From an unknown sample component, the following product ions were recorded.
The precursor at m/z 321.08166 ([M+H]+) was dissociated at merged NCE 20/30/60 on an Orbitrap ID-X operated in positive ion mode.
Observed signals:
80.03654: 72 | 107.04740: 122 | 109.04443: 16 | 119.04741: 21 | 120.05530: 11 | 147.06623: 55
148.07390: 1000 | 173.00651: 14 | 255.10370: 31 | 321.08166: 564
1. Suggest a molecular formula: C14H13FN4O2S
2. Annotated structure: Cc1nc2c(NS(=O)(=O)c3ccc(F)c(C)c3)cccn2n1
3. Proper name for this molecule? 4-FLUORO-3-METHYL-N-{2-METHYL-[1,2,4]TRIAZOLO[1,5-A]PYRIDIN-8-YL}BENZENE-1-SULFONAMIDE
